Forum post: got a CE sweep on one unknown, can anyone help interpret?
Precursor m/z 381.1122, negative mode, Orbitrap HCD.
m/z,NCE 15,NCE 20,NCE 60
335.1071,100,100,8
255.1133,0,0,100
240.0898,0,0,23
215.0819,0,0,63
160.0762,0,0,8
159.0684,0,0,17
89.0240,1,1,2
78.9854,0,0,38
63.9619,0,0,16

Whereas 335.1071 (C16H19N2O4S-) is the most intense fragment under gentle conditions, 255.1133 (C15H15N2O2-) prevails under harsh ones.
{"adduct": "[M+HCOO]-", "fragments": "335.1071 C16H19N2O4S-; 255.1133 C15H15N2O2-; 215.0819 C12H11N2O2-; 159.0684 C10H9NO-; 78.9854 CH3O2S-; 63.9619 O2S-", "formula": "C16H20N2O4S", "smiles": "CC1(C)C(=O)Nc2ccc(C(=O)N3CCC(S(C)(=O)=O)C3)cc21", "name": "5-(3-methanesulfonylpyrrolidine-1-carbonyl)-3,3-dimethyl-2,3-dihydro-1H-indol-2-one"}
